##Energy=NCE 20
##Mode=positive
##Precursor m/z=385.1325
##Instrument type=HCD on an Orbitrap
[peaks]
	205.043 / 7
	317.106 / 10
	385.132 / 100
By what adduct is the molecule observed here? [M+H]+. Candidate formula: C19H20N4O3S. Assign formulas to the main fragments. 317.106 C15H17N4O2S+, 205.043 C10H9N2OS+. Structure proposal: O=c1c2c3c(sc2nc(N2CCN(C(=O)c4ccco4)CC2)n1C)CCC3.
